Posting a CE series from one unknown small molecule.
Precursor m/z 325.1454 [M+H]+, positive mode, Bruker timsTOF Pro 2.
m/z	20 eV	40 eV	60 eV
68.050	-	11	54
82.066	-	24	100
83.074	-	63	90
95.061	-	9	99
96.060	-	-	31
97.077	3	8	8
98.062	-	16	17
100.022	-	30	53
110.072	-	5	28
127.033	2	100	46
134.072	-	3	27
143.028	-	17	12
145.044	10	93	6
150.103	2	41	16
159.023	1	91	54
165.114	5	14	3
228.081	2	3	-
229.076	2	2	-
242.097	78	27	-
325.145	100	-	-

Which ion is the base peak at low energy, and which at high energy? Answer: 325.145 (C13H21N6O2S+) and 82.066 (C5H8N+), respectively.
FRAGMENTS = 242.097 C10H16N3O2S+; 165.114 C8H13N4+; 150.103 C8H12N3+; 143.028 C5H7N2OS+; 134.072 C7H8N3+; 110.072 C5H8N3+; 100.022 C4H6NS+; 95.061 C5H7N2+
FORMULA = C13H20N6O2S
SMILES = C1CCN(S(=O)(=O)c2cn(CC)cn2)C(c2n[nH]c(C)n2)C1
